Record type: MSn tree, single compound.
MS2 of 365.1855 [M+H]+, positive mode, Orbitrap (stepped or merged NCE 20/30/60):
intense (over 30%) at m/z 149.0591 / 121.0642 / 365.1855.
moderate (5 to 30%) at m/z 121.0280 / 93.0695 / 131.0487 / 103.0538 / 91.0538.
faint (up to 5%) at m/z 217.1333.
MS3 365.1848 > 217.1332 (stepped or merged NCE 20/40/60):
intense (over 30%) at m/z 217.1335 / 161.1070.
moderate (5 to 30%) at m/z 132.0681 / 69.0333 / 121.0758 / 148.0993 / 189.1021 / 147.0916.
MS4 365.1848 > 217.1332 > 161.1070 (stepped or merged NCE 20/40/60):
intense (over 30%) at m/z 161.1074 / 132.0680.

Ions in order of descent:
C22H25N2O3+ -(C9H8O2)-> C13H17N2O+ -(C3H4O)-> C10H13N2+
{"formula": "C22H24N2O3", "smiles": "c1cccc(OCC)c1C(=O)Nc1ccc2c(c1)CCCN2C(=O)C1CC1"}
